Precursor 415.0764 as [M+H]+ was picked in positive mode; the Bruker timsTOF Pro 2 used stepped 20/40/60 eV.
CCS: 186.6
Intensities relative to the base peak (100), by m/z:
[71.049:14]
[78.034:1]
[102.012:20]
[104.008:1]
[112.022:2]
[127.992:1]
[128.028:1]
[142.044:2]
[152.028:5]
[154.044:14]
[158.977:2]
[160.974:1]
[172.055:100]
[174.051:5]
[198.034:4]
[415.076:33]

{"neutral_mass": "414.0684", "precursor_ion": "C17H21Cl2N4O2S+", "formula": "C17H20Cl2N4O2S", "name": "1-[2-(3,4-dichlorophenyl)-2-methylpropyl]-3-[5-(oxolan-2-yl)-1,3,4-thiadiazol-2-yl]urea", "smiles": "CC(C)(CNC(=O)Nc1nnc(C2CCCO2)s1)c1ccc(Cl)c(Cl)c1"}
